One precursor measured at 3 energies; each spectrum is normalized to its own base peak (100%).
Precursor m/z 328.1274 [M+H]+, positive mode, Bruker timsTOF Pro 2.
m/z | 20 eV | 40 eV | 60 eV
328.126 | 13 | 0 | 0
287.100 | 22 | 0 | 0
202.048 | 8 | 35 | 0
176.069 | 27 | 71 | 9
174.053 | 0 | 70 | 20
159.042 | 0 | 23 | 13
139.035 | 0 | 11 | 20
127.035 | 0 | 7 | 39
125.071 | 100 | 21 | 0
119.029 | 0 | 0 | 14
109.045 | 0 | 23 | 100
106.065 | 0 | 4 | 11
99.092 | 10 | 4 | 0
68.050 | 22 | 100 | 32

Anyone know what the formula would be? C15H16F3N3O2. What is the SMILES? CC(CC#N)N(C)C(=O)C(=O)Nc1cccc(CC(F)(F)F)c1.
